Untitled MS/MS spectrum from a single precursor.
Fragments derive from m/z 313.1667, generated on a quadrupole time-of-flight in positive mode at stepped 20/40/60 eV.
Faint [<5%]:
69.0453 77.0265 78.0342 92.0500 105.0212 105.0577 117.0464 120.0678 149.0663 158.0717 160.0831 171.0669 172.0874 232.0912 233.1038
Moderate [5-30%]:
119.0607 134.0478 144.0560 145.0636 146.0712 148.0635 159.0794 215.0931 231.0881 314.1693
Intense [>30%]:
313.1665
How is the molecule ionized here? [M+H]+. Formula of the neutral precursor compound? C17H20N4O2. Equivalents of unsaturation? 10. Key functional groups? amide, pyridine, morpholine, imidazole. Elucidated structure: CC1(C2CC2)COCCN1C(=O)c1cc(-n2ccnc2)ccn1.
